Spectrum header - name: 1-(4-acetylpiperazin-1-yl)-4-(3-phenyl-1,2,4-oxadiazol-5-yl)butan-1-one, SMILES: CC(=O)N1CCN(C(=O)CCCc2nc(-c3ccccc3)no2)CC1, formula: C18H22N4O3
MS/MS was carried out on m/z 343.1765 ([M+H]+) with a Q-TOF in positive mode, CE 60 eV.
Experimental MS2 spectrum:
intense (> 30 %): 87.092 112.077 119.061 155.118
moderate (5–30 %): 77.039 86.061 132.068 145.040
